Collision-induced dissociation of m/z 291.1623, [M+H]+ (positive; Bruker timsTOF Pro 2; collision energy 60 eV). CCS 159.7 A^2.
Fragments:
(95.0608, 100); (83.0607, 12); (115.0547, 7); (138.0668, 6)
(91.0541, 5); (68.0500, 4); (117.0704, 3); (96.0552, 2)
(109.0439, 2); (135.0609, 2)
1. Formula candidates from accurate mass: C17H23ClN2 (+0.2 ppm), C15H19FN4O (+2.5 ppm), C16H28Cl2 (-6.1 ppm), C14H23FO5 (+7.1 ppm), C8H16F2N10 (+7.8 ppm); 17 CHNOPSFCl formulas within 10 ppm
2. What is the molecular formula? C15H19FN4O
3. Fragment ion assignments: 138.0668 C6H8N3O+, 115.0547 C9H7+, 95.0608 C5H7N2+, 91.0541 C7H7+, 83.0607 C4H7N2+
4. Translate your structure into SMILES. Cc1cc(F)ccc1CCNC(=O)NCc1cnn(C)c1
